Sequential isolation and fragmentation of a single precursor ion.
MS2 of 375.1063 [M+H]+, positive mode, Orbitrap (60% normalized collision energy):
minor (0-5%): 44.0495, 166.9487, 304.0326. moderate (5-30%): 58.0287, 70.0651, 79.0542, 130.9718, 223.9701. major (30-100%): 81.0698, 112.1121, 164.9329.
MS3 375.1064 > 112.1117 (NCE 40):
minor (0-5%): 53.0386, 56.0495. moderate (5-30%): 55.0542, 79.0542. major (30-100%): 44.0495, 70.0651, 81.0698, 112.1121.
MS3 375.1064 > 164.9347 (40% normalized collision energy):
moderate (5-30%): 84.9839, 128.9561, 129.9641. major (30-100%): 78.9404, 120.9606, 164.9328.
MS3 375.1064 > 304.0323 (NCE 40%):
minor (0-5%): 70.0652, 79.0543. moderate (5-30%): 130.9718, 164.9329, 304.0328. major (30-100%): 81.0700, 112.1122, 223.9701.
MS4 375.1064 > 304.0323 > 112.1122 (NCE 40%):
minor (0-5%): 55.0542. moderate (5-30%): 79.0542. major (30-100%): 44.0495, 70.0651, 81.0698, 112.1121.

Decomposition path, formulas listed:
C17H25Cl2N2OS+ -(C10H11Cl2NOS)-> C7H14N+
C17H25Cl2N2OS+ -(C4H9N)-> C13H16Cl2NOS+ -(C6H2Cl2OS)-> C7H14N+
Anyone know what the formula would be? C17H24Cl2N2OS
Annotated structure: CN(C(=O)Cc1cc(Cl)sc1Cl)C1CCCCC1N1CCCC1
